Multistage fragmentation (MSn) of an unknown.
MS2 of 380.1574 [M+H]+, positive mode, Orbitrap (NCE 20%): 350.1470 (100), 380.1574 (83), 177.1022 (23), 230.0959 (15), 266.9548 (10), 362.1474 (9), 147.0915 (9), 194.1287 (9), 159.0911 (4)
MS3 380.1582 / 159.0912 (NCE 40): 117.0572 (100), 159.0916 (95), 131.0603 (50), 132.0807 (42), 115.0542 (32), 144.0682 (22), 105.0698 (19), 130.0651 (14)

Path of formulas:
C19H21F3N3O2+, minus C9H10F3NO2 gives C10H11N2+
Chemical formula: C19H20F3N3O2. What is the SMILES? O=C(Cc1ccc(C(F)(F)F)cc1)N1CCc2[nH]cnc2C12CCOCC2.
